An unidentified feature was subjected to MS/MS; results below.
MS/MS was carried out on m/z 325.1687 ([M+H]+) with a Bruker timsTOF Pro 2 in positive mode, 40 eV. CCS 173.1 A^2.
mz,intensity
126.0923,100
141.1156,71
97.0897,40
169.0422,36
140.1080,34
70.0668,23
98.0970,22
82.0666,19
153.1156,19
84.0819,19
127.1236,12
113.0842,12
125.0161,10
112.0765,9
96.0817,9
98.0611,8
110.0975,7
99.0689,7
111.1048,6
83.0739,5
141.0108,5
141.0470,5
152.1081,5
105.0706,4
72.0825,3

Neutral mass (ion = [M+H]+): 325.1687 - 1.0073 = 324.1614 Da.
Mass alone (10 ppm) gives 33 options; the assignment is C17H25ClN2O2, error +3.0 ppm, RDBE 6.
Breaking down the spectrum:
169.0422 C9H10ClO+, loss of C8H16N2O
153.1156 C9H15NO+, loss of C8H11ClNO
141.1156 C8H15NO+, loss of C9H11ClNO
140.1080 C8H14NO+, loss of C9H12ClNO
126.0923 C7H12NO+, loss of C10H14ClNO
98.0970 C6H12N+, loss of C11H14ClNO2
97.0897 C6H11N+, loss of C11H15ClNO2
82.0666 C5H8N+, loss of C12H18ClNO2
70.0668 C4H8N+, loss of C13H18ClNO2
Conclusion: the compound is CNCC1CCCN(C(=O)C(C)Oc2ccc(Cl)cc2C)C1, formula C17H25ClN2O2.
